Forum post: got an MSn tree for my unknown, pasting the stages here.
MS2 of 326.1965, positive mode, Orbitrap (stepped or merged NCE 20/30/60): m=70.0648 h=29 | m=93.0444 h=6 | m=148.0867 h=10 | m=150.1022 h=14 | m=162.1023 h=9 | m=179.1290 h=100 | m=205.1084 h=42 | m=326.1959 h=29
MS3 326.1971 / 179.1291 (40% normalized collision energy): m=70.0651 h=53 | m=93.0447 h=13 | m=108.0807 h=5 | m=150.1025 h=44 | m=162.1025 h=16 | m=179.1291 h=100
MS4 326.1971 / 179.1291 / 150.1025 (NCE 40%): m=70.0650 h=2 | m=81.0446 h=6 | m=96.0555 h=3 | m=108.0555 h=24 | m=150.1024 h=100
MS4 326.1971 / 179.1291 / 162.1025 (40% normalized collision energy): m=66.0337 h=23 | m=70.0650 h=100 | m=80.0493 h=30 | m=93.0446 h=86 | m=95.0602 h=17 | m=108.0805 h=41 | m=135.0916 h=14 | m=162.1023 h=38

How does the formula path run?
C18H24N5O+, minus C9H9NO gives C9H15N4+, minus CH3N gives C8H12N3+
C18H24N5O+, minus C9H9NO gives C9H15N4+, minus H3N gives C9H12N3+
1. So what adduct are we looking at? [M+H]+
2. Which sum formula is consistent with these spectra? C18H23N5O
3. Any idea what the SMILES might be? C1CCCN1c1ccnc(CNC(=O)Nc2ccc(C)cc2C)n1
